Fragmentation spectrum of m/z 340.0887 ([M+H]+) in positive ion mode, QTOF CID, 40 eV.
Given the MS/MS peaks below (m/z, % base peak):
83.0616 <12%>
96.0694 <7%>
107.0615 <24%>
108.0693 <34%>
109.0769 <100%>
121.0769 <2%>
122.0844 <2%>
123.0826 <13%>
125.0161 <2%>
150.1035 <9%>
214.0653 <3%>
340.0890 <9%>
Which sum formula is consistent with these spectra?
C15H18ClN3O2S
Write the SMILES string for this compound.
Cc1cccc(Cl)c1S(=O)(=O)N1CCC(c2nccn2C)C1
